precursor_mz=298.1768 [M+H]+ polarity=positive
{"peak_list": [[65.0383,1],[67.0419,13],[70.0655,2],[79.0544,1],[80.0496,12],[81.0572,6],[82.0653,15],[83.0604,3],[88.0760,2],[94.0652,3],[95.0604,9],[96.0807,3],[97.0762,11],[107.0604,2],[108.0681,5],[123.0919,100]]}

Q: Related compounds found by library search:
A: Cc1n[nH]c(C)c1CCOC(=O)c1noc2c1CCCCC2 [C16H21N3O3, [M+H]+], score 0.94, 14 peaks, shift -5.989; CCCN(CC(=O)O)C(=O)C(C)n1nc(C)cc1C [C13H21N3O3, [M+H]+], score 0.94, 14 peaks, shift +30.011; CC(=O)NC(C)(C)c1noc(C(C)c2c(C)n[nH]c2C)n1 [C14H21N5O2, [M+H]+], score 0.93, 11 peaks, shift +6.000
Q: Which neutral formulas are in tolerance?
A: C14H23N3O4 (+2.2 ppm), C17H22F3N (-3.1 ppm), C13H26F2NO2P (+8.8 ppm); 19 CHNOPSFCl formulas within 10 ppm
Q: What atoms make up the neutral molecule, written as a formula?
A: C14H23N3O4
Q: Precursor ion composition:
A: C14H24N3O4+
Q: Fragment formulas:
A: 123.0919 C7H11N2+, 82.0653 C5H8N+, 67.0419 C4H5N+
Q: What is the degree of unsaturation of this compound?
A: 5
Q: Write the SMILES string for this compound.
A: COCCN(CC(=O)OC)C(=O)C(C)n1nc(C)cc1C
Q: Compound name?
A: methyl 2-[2-(3,5-dimethyl-1H-pyrazol-1-yl)-N-(2-methoxyethyl)propanamido]acetate
Q: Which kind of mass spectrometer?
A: Bruker timsTOF Pro 2
Q: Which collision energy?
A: 60 eV
Q: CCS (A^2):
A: 166.1
